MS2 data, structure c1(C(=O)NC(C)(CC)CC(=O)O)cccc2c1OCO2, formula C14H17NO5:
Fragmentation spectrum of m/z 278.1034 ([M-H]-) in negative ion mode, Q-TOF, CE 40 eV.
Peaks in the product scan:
DOMINANT | 91.019 [C6H3O-]; 164.035 [C8H6NO3-]
INTERMEDIATE | 113.061 [C6H9O2-]; 121.029 [C7H5O2-]; 185.036
CCS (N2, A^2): 233.6
